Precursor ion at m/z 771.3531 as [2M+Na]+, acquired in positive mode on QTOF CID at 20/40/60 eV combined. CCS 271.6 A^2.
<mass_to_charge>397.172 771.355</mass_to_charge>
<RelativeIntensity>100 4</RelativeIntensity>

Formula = C18H25F3N2O3
